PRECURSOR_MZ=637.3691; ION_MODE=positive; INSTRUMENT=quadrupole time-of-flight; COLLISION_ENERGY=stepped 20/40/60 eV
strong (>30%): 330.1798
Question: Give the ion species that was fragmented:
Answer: [2M+Na]+
Question: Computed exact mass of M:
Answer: 307.1896
Question: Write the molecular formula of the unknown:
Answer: C16H25N3O3
Question: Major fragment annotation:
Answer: 330.1798 C16H25N3NaO3+
Question: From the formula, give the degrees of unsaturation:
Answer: 6
